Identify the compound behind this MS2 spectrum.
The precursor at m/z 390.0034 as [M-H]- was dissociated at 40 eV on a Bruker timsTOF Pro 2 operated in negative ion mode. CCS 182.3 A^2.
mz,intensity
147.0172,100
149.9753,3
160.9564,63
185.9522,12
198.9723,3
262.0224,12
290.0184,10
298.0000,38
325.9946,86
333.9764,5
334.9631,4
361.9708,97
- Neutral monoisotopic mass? 391.0102
- Which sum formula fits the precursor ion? C15H9Cl2F3N3O2-
- Which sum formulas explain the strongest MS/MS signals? 361.9708 C13H5Cl2F3N3O2-, 325.9946 C13H4ClF3N3O2-, 298.0000 C12H4ClF3N3O-, 160.9564 C6H3Cl2O-, 147.0172 C5H2F3N2-
- Which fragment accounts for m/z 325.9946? C13H4ClF3N3O2-
- Losses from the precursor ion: C2H4 (ethylene) to 361.9708
- What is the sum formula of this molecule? C15H10Cl2F3N3O2
- Unsaturation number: 10
- Groups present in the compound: amide; benzene ring; pyrimidine; trifluoromethyl; aryl chloride
- Can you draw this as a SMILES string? O=C(NC1CCOc2c1ccc(Cl)c2Cl)c1cnc(C(F)(F)F)nc1
